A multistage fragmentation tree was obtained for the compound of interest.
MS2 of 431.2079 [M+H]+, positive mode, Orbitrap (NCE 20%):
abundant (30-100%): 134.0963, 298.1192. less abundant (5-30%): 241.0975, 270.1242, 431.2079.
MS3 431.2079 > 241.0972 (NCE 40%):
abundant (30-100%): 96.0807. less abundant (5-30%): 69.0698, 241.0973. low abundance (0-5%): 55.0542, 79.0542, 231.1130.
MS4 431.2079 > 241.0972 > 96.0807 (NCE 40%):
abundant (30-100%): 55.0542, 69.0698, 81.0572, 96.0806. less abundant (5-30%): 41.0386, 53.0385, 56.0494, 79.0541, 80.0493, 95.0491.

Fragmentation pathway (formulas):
C25H27N4O3+ -(C11H14N2O)-> C14H13N2O2+
{"formula": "C25H26N4O3", "smiles": "O=C(NCC(=O)N1CCc2ccccc2C1)c1ccc2c(=O)n3c(nc2c1)CCCCC3"}
